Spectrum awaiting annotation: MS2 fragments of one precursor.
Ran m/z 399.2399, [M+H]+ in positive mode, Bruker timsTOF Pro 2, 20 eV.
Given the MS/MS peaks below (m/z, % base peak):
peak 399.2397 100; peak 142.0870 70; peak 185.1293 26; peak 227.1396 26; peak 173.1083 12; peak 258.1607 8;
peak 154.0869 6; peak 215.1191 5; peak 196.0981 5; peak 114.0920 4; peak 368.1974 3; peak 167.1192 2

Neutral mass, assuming [M+H]+: 399.2399 - 1.0073 = 398.2326 Da.
10 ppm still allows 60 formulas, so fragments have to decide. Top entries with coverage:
C15H30N10OS +0.4 ppm, 100%
C22H30N4O3 +2.1 ppm, 100%
C16H31N8O2P +4.7 ppm, 100%
Parsimony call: C22H30N4O3 (+2.1 ppm, RDBE 10) beats C15H30N10OS, which covers the fragments equally but needs more heteroatom kinds.
Interpretation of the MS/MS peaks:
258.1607 C15H20N3O+, loss of C7H11NO2
227.1396 C11H19N2O3+, loss of C11H12N2
215.1191 C13H15N2O+, loss of C9H16N2O2
196.0981 C10H14NO3+, loss of C12H17N3
185.1293 C9H17N2O2+, loss of C13H14N2O
173.1083 C11H13N2+, loss of C11H18N2O3
154.0869 C8H12NO2+, loss of C14H19N3O
142.0870 C7H12NO2+, loss of C15H19N3O
114.0920 C6H12NO+, loss of C16H19N3O2
The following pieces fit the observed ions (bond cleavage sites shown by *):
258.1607 *N1CCOCC1c1c(C)nn(-c2ccccc2)c1C
227.1396 *C1COCCN1C(=O)CCCCC(=O)NC
215.1191 *OCC(*)c1c(C)nn(-c2ccccc2)c1C
196.0981 *C(=O)CCCCC(=O)N1CCOCC1*
The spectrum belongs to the C22H30N4O3 compound CNC(=O)CCCCC(=O)N1CCOCC1c1c(C)nn(-c2ccccc2)c1C.
